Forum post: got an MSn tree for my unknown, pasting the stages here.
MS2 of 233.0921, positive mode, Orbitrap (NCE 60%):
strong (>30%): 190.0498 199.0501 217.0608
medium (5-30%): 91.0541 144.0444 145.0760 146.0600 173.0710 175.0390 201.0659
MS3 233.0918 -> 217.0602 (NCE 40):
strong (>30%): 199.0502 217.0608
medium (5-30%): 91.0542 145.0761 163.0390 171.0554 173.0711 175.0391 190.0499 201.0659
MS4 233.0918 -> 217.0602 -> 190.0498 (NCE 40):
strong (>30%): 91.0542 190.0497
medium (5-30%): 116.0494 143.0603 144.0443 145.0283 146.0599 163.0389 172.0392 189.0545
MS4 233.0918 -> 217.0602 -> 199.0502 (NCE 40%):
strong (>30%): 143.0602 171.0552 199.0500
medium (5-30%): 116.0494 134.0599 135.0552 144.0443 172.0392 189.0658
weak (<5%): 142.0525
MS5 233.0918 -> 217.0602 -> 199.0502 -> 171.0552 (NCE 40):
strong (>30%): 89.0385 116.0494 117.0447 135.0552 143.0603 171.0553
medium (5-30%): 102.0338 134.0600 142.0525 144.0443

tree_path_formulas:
C12H13N2O3+ -(CH4)-> C11H9N2O3+ -(CHN)-> C10H8NO3+
C12H13N2O3+ -(CH4)-> C11H9N2O3+ -(H2O)-> C11H7N2O2+ -(CO)-> C10H7N2O+
{"adduct": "[M+H]+", "formula": "C12H12N2O3", "smiles": "COc1ccc(C(=O)O)cc1-c1ccnn1C"}
